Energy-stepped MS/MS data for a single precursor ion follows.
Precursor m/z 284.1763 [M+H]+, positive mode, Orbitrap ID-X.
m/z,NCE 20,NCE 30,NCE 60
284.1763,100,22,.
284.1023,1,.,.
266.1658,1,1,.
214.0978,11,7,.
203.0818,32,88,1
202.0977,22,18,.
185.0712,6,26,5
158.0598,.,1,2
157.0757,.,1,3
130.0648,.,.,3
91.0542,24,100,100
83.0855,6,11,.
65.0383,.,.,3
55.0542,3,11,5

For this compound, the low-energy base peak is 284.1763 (C17H22N3O+) and the high-energy base peak is 91.0542 (C7H7+).
Q: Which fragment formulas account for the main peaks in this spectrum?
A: 214.0978 C12H12N3O+; 202.0977 C11H12N3O+; 185.0712 C11H9N2O+; 91.0542 C7H7+; 83.0855 C6H11+; 55.0542 C4H7+
Q: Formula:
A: C17H21N3O
Q: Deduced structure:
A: CC1(C)CCCN1C(=O)c1ccn(Cc2ccccc2)n1
